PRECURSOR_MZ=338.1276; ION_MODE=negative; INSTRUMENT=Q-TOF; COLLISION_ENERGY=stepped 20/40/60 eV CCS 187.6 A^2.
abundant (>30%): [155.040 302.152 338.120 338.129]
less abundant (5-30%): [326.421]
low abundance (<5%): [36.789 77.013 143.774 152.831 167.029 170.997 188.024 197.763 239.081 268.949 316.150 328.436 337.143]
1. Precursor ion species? [M-H]-
2. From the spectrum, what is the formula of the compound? C16H22ClN3O3
3. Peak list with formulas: 302.152 C16H20N3O3-; 155.040 C7H8ClN2-; 77.013 C4HN2-
4. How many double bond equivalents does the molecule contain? 7
5. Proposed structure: CC(C)c1ncc(Cl)c(C(=O)N2CCCCC2CCC(=O)O)n1
